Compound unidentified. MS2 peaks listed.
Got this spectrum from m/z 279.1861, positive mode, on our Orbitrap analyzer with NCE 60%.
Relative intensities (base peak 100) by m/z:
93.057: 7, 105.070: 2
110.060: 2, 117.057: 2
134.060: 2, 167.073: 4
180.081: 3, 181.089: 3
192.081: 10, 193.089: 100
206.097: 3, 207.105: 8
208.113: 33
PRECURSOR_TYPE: [M+H]+
So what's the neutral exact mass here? 278.1783
Any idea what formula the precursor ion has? C19H23N2+
Fragment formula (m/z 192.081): C14H10N+
Which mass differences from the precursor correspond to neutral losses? C4H9N (pyrrolidine) to 208.113
What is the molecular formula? C19H22N2
How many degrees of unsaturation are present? 10
Substructures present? tertiary amine, benzene ring, pyridine, pyrrolidine
Annotated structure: Cc1ccc(C(=CCN2CCCC2)c2ccccn2)cc1
Known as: triprolidine
